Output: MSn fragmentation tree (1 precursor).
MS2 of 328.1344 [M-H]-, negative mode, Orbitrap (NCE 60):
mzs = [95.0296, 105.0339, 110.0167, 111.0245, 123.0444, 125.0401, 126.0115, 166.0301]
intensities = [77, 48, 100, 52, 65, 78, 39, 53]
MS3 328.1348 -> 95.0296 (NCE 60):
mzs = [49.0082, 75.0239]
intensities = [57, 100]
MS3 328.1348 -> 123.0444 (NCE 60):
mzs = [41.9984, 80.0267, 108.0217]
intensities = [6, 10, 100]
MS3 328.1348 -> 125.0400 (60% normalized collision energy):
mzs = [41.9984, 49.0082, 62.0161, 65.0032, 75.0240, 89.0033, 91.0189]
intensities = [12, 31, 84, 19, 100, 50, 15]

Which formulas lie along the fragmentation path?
C19H19FNO3- -(C13H15NO3)-> C6H4F-
Formula:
C19H20FNO3
Putative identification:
N-(2-cyclopropyl-2-hydroxy-2-phenylethyl)-3-fluoro-4-methoxybenzamide
Suggested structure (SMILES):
COc1ccc(C(=O)NCC(O)(c2ccccc2)C2CC2)cc1F
